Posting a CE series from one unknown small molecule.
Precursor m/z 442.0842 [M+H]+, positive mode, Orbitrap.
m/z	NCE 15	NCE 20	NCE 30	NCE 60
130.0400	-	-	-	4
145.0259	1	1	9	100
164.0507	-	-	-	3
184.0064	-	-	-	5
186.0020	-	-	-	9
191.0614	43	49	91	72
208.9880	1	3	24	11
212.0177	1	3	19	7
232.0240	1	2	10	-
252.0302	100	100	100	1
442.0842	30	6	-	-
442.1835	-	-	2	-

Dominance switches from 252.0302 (C9H9F3NO2S+) to 145.0259 (C7H4F3+) across the collision energy range.
fragments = 252.0302 C9H9F3NO2S+; 212.0177 C9H7FNO2S+; 208.9880 C7H4F3O2S+; 191.0614 C10H8FN2O+; 145.0259 C7H4F3+
formula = C19H15F4N3O3S
smiles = O=S(=O)(NCCOc1ccc(-c2ccc(F)cc2)nn1)c1ccccc1C(F)(F)F
